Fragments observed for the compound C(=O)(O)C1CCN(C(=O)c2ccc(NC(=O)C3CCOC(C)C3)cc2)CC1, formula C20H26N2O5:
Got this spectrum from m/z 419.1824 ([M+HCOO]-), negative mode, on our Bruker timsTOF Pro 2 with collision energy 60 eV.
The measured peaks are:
peak_mz, Height
92.0499, 0.46
128.0709, 0.75
201.1032, 0.21
203.1198, 0.24
218.1178, 1.00
246.1088, 0.21
286.1435, 0.21
299.1776, 0.18
326.1591, 0.15
327.1670, 0.39
329.1811, 0.34
329.1882, 0.37
Collision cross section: 223.7
